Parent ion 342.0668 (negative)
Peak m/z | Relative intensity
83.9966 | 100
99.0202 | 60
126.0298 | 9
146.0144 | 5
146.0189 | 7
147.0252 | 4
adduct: [M-H]-
neutral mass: 343.0739
candidate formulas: C15H13N5O3S (+0.5 ppm), C8H18F4N3O3PS (-0.5 ppm), C23H9N3O (-1.4 ppm); 90 CHNOPSFCl formulas within 10 ppm
formula: C15H13N5O3S
groups: amide, nitro, benzene ring, pyrazole, thiazole
smiles: Cn1ncc([N+](=O)[O-])c1C(=O)Nc1nc(Cc2ccccc2)cs1
instrument: Bruker timsTOF Pro 2
collision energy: 60 eV
ccs: 183.4
